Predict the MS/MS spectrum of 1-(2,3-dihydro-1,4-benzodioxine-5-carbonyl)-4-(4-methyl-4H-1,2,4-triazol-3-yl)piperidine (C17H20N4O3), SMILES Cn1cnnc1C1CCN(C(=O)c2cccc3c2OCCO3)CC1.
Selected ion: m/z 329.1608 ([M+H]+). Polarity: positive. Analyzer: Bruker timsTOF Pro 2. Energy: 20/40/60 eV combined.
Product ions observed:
77.039 [39]
79.055 [37]
107.013 [190]
107.049 [51]
135.045 [38]
163.040 [999]
329.162 [286]
Collision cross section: 174.3
